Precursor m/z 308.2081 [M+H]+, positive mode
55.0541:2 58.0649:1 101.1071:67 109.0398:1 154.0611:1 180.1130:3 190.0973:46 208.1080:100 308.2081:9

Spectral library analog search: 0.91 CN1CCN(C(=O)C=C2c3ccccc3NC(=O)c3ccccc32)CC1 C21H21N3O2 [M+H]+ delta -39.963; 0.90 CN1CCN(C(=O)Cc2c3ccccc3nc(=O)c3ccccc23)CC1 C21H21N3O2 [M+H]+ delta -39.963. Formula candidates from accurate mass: C15H25N5O2 (0.0 ppm), C15H33NOS2 (+1.5 ppm), C10H26ClN9 (+2.8 ppm), C12H26FN5O3 (-3.7 ppm), C14H29NO6 (+4.3 ppm). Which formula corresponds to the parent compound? C15H25N5O2. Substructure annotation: amide; methoxy; tertiary amine; piperazine; pyrimidine. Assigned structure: c1cc(C(=O)NCC(C)(C)N2CCN(C)CC2)nc(OC)n1. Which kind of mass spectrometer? Orbitrap ID-X. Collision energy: 30% (normalized).
